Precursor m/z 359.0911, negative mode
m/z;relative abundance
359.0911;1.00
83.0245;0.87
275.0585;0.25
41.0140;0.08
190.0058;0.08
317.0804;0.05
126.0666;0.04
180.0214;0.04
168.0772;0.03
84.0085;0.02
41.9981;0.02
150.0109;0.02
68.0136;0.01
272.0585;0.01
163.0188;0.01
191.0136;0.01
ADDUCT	[M-H]-
CANDIDATE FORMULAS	C8H18F5N4O4P (-0.6 ppm), C17H17ClN4O3 (-1.5 ppm), C12H20ClF3N4OS (-4.1 ppm); 60 CHNOPSFCl formulas within 5 ppm
FORMULA	C17H17ClN4O3
FRAGMENTS	317.0804 C15H14ClN4O2-; 275.0585 C14H12ClN2O2-; 190.0058 C10H5ClNO-; 83.0245 C3H3N2O-; 41.0140 CHN2-
SMILES	Cc1nc(C2CN(C(=O)Cc3c[nH]c4ccc(Cl)cc34)CCO2)no1
INSTRUMENT	Orbitrap ID-X
COLLISION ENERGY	merged NCE 20/30/60
